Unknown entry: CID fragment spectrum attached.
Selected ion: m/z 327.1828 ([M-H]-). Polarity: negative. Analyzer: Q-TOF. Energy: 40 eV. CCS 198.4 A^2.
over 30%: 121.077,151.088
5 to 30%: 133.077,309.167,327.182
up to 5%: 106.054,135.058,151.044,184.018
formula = C18H24N4O2
smiles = CCc1cnccc1C(C)NC(=O)c1c[nH]nc1C1CCOCC1
